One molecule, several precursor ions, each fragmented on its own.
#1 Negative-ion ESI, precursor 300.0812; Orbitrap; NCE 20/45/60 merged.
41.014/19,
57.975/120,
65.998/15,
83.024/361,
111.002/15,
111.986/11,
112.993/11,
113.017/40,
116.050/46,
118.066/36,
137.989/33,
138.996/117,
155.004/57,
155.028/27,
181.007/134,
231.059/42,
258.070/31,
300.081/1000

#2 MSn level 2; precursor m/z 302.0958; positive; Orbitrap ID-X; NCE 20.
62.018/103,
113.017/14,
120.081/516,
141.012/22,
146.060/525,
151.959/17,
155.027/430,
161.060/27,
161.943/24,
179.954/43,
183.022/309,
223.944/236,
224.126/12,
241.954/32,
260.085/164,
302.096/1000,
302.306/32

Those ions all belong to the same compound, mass 301.0885 from 300.0812 as [M-H]-; 301.0885 from 302.0958 as [M+H]+.
1. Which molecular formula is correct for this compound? C15H15N3O2S
2. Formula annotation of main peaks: from the [M-H]- precursor, 231.059 C12H11N2OS-, 181.007 C7H5N2O2S-, 138.996 C5H3N2OS-, 116.050 C8H6N-, 113.017 C4H5N2S-
3. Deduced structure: CC(=O)Nc1nc(CC(=O)N2CCc3ccccc32)cs1
